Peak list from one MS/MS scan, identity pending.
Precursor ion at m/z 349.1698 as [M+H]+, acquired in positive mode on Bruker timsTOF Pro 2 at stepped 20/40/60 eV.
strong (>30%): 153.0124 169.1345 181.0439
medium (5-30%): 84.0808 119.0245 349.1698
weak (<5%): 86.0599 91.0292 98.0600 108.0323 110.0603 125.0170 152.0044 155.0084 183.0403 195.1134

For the [M+H]+ case the neutral comes to 349.1698 - 1.0073 = 348.1625 Da.
Candidates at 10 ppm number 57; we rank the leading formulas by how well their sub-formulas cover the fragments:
C10H21FN10OS +5.9 ppm, 100%
C17H24N4O2S +1.5 ppm, 97%
C14H25FN4O3S -1.8 ppm, 92%
C15H26FN2O4P +3.2 ppm, 92%
Parsimony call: C17H24N4O2S (+1.5 ppm, RDBE 8) beats C10H21FN10OS, which covers the fragments equally but needs more heteroatom kinds.
The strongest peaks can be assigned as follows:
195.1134 C10H15N2O2+, loss of C7H10N2S
181.0439 C8H9N2OS+, loss of C9H16N2O
169.1345 C9H17N2O+, loss of C8H8N2OS
153.0124 C6H5N2OS+, loss of C11H20N2O
119.0245 C6H3N2O+, loss of C11H22N2OS
91.0292 C5H3N2+, loss of C12H22N2O2S
84.0808 C5H10N+, loss of C12H15N3O2S; tetrahydropyridinium (piperidine type)
Fragmentation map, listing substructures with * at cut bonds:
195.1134 *C(=O)N1CCCC(N2CCCC2=O)C1
181.0439 *C(=O)Nc1ccc(SCC)nc1
169.1345 *N1CCCC(N2CCCC2=O)C1
153.0124 *Sc1ccc(NC(*)=O)cn1
Our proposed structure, CCSc1ccc(NC(=O)N2CCCC(N3CCCC3=O)C2)cn1, matches the formula C17H24N4O2S.
